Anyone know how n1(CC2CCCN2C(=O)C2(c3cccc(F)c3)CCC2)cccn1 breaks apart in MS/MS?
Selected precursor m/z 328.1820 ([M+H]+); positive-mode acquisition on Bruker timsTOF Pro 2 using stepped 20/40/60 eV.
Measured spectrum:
328.1822 Th, 341 | 260.1448 Th, 999 | 232.1136 Th, 541 | 230.1343 Th, 136 | 228.1183 Th, 44 | 202.1028 Th, 75 | 149.0769 Th, 425 | 147.0609 Th, 43 | 135.0600 Th, 35 | 134.0532 Th, 55 | 133.0454 Th, 27 | 129.0705 Th, 44 | 121.0455 Th, 443 | 109.0455 Th, 425 | 101.0392 Th, 88 | 84.0810 Th, 36
